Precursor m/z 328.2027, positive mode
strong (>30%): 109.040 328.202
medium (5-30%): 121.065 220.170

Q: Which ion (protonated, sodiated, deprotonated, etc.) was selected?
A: [M+H]+
Q: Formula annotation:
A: C19H25N3O2
Q: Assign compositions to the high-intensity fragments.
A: 220.170 C14H22NO+, 121.065 C8H9O+, 109.040 C5H5N2O+
Q: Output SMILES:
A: COc1ccc(CCC2CCN(C(=O)c3cc(C)n[nH]3)CC2)cc1
Q: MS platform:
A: Bruker timsTOF Pro 2
Q: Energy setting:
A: stepped 20/40/60 eV
Q: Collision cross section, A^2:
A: 185.5
